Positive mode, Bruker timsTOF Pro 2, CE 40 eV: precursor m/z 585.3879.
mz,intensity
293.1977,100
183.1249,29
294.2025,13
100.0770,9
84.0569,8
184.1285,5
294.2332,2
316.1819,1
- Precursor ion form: [2M+H]+
- Anyone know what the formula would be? C15H24N4O2
- Candidate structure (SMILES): COC1CC(c2nncn2C)N(C(=O)C2CCCCC2)C1
